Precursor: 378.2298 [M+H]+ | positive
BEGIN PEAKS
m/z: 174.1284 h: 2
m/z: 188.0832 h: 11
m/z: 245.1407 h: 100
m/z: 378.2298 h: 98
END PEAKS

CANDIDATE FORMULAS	C22H27N5O (+2.6 ppm), C18H32FNO6 (+3.1 ppm), C13H30F3N5O4 (-6.5 ppm), C11H29F2N7O5 (+7.2 ppm); 31 CHNOPSFCl formulas within 10 ppm
FORMULA	C22H27N5O
GROUPS	amide; tertiary amine; benzene ring; pyridine; pyrazole
SMILES	c1ccc2c(c1)CCN(C(C)CNC(=O)c1cc3c(C)nn(C)c3nc1C)C2
INSTRUMENT	Bruker timsTOF Pro 2
COLLISION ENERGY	20 eV
CCS	199.5
